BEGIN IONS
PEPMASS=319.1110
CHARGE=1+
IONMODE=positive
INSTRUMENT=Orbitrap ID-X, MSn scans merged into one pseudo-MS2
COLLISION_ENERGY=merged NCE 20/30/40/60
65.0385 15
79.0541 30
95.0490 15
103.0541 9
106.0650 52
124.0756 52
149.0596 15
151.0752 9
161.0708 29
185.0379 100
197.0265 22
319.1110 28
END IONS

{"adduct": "[M+H]+", "formula": "C16H18N2O3S", "smiles": "Cc1cccnc1CNS(=O)(=O)c1ccc2c(c1)CC(C)O2"}
